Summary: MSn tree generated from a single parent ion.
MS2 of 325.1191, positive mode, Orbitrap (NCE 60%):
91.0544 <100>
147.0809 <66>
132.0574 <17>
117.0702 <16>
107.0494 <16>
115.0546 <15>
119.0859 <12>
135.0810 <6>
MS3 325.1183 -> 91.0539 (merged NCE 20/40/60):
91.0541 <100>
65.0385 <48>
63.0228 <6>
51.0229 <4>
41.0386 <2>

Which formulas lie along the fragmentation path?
C18H17N2O4+ -(C11H10N2O4)-> C7H7+
1. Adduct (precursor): [M+H]+
2. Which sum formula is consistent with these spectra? C18H16N2O4
3. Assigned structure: COc1ccc(C2(C(=O)Nc3cc(-c4ccco4)no3)CC2)cc1
4. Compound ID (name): N-[3-(FURAN-2-YL)-1,2-OXAZOL-5-YL]-1-(4-METHOXYPHENYL)CYCLOPROPANE-1-CARBOXAMIDE
